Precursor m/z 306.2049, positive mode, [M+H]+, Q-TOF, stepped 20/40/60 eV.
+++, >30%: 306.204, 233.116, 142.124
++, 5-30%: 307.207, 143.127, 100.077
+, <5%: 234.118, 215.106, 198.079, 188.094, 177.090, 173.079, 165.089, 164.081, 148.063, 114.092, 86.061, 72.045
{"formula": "C14H23N7O", "smiles": "CCN(CC)C(=O)CCCNc1nc(N)c2cnn(C)c2n1"}
